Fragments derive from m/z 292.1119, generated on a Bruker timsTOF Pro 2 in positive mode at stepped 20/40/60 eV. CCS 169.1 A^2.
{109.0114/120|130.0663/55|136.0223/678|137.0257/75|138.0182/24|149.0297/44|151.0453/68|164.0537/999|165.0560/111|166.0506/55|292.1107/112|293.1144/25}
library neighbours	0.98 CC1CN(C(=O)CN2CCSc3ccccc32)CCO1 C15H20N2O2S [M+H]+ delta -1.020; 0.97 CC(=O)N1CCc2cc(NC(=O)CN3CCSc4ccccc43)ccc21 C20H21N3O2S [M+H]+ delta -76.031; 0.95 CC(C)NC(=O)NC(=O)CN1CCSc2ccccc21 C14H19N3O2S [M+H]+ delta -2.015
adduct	[M+H]+
neutral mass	291.1041
candidate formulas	C14H17N3O2S (+1.6 ppm), C12H22NO3PS (-4.0 ppm), C11H19Cl2N5 (+9.9 ppm); 36 CHNOPSFCl formulas within 10 ppm
formula	C14H17N3O2S
smiles	O=C1CN(C(=O)CN2CCSc3ccccc32)CCN1
